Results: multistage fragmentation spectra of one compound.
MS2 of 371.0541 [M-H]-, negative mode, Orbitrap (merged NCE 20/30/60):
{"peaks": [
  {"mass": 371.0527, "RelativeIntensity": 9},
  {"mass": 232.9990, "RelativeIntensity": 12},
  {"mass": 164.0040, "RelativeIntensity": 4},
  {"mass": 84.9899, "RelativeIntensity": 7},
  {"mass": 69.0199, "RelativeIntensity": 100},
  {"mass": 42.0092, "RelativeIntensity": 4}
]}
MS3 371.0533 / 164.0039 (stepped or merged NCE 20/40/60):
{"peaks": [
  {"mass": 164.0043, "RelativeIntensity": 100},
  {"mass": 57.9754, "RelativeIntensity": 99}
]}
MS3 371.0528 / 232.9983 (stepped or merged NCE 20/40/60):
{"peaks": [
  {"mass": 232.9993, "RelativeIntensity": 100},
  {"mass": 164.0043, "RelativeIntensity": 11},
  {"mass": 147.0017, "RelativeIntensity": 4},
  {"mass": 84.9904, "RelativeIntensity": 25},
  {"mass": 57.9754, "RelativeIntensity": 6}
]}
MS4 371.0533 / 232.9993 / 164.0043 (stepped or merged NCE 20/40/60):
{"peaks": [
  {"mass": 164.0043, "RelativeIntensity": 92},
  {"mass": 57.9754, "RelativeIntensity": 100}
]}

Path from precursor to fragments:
C13H10F3N6O2S-, minus C2H7FN4O2 gives C11H3F2N2S-
Question: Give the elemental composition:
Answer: C13H11F3N6O2S
Question: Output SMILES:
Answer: O=C(CCCn1cnnn1)Nc1nc2ccc(OC(F)(F)F)cc2s1
